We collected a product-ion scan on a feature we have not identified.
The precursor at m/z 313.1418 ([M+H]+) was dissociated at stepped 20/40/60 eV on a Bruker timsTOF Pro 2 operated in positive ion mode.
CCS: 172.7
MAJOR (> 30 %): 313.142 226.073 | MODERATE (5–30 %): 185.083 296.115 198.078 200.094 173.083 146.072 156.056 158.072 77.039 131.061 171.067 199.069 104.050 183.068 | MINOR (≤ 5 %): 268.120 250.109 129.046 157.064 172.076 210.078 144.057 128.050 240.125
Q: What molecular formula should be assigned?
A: C15H16N6O2
Q: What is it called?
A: 2-methyl-2-{3-[(4-phenyl-4H-1,2,4-triazol-3-yl)methyl]-1,2,4-oxadiazol-5-yl}propanamide
Q: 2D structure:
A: CC(C)(C(N)=O)c1nc(Cc2nncn2-c2ccccc2)no1
